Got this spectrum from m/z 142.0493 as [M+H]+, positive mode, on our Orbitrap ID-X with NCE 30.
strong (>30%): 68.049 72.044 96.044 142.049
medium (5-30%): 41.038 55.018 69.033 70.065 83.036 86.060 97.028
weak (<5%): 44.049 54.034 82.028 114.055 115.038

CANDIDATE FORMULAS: C4H9F2NS (-2.5 ppm), C6H7NO3 (-4.0 ppm)
FORMULA: C6H7NO3
SMILES: O=C(O)CCc1cnco1
